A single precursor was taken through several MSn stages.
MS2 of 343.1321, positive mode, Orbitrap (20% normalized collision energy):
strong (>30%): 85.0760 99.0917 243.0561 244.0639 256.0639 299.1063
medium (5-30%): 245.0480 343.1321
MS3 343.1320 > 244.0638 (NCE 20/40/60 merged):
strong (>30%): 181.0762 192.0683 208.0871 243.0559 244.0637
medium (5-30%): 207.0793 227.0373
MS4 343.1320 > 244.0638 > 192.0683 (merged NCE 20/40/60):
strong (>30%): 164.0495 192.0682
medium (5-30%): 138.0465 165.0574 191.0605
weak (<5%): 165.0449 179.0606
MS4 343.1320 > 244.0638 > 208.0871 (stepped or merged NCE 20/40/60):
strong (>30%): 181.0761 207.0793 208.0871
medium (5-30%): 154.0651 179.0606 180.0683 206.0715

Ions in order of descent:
C18H20ClN4O+ -(C5H9NO)-> C13H11ClN3+ -(ClH3N)-> C13H8N2+
C18H20ClN4O+ -(C5H9NO)-> C13H11ClN3+ -(ClH)-> C13H10N3+
How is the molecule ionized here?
[M+H]+
Determine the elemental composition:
C18H19ClN4O
Q: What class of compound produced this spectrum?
Organoheterocyclic compounds > Benzodiazepines > Dibenzodiazepines
Report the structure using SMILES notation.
C[N+]1([O-])CCN(C2=Nc3cc(Cl)ccc3Nc3ccccc32)CC1
Identity:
Clozapine N-oxide
